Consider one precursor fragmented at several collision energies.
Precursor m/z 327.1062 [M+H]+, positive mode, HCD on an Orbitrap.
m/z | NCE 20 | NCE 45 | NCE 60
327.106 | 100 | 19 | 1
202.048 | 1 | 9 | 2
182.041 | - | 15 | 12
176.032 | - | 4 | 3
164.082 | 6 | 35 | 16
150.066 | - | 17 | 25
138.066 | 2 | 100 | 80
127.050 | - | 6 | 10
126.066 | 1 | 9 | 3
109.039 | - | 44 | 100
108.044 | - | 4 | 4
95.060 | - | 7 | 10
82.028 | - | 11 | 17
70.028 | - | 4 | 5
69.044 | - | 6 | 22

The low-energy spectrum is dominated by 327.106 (C14H14F3N4O2+), the high-energy spectrum by 109.039 (C5H5N2O+).
- Fragment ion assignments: 182.041 C9H6F2NO+, 164.082 C8H10N3O+, 150.066 C7H8N3O+, 138.066 C6H8N3O+, 109.039 C5H5N2O+, 69.044 C3H5N2+
- what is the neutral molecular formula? C14H13F3N4O2
- SMILES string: COc1ccnc(N2CC(Oc3ccnc(C(F)(F)F)c3)C2)n1
